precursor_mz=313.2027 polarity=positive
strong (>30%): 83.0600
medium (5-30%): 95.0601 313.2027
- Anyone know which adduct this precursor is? [M+H]+
- Determine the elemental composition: C18H24N4O
- Molecular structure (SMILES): Cc1[nH]ncc1CNC(=O)NC1CCC(c2ccccc2)CC1
- Name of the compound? 3-[(3-methyl-1H-pyrazol-4-yl)methyl]-1-(4-phenylcyclohexyl)urea
- Instrument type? Orbitrap ID-X
- Energy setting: 20% (normalized)
